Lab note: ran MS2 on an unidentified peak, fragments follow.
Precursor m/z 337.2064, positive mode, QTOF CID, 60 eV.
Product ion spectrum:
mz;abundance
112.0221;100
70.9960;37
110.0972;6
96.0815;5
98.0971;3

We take [M+H]+, so the intact neutral weighs 337.2064 - 1.0073 = 336.1991 Da.
Mass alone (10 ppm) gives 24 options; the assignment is C17H28N4OS, error +2.2 ppm, RDBE 6.
Fragment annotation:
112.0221 C5H6NS+, loss of C12H23N3O
110.0972 C7H12N+, loss of C10H17N3OS
96.0815 C6H10N+, loss of C11H19N3OS
Substructures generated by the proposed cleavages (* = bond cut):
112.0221 *Cc1csc(C)n1
110.0972 *CC1CCN(C*)CC1
Match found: C17H28N4OS / C(C=C(C)C)NC(=O)NCC1CCN(Cc2csc(C)n2)CC1
